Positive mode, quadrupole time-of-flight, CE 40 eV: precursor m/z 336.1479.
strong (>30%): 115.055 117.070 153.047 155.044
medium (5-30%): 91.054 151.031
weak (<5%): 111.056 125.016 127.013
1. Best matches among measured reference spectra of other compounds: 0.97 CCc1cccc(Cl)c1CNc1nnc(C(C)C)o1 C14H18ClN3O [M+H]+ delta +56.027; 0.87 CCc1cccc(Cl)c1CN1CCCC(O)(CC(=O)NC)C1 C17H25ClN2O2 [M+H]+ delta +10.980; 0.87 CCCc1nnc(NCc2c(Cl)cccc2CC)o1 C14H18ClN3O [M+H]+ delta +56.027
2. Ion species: [M+H]+
3. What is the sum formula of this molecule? C17H22ClN3O2
4. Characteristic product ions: 125.016 = chlorobenzyl, 91.054 = benzyl/tropylium
5. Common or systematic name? (2R,6R)-4-[(2-chloro-6-ethylphenyl)methyl]-2-methyl-6-(5-methyl-1,3,4-oxadiazol-2-yl)morpholine
6. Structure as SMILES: CC1CN(Cc2c(Cl)cccc2CC)CC(c2nnc(C)o2)O1
